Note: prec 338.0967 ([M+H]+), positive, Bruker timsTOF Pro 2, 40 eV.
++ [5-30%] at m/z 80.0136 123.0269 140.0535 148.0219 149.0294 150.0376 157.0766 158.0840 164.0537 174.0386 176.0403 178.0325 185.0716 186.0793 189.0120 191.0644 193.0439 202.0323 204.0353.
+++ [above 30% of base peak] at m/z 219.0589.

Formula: C18H15N3O2S
Fragments: 219.0589 C11H11N2OS+; 193.0439 C9H9N2OS+; 191.0644 C10H11N2S+
Smiles: Cc1ccc(-c2ccc(=O)n(CCOc3cccc(C#N)c3)n2)s1
